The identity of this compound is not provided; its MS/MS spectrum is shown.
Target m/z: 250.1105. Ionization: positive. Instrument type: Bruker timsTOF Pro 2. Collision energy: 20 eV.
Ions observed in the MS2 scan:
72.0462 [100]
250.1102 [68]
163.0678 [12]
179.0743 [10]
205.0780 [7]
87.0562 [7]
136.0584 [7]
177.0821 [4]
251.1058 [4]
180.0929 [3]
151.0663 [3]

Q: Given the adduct [M+H]+, what is the neutral mass? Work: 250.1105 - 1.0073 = 249.1032 Da.
12 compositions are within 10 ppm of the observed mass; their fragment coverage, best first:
C8H13F2N5O2 -2.0 ppm, 32%
C11H12FN5O +2.6 ppm, 30%
C9H17FN3O2P -4.1 ppm, 26%
C11H12FN5O and C8H13F2N5O2 tie on the fragments. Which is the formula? C11H12FN5O (+2.6 ppm, RDBE 8).
Diagnostic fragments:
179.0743 C8H8FN4+, loss of C3H5NO
72.0462 C3H6NO+, loss of C8H7FN4
So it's Cc1cc(-c2nnn(CCC(N)=O)n2)ccc1F, which fits C11H12FN5O.
